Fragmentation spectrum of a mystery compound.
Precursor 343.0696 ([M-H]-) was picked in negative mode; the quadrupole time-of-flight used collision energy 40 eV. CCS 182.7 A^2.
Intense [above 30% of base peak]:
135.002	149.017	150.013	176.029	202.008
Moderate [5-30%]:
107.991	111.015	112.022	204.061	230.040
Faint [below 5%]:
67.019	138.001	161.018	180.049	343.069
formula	C16H16N4OS2
smiles	Cc1cc(NC(=O)C2CCCN2c2ncnc3sccc23)cs1
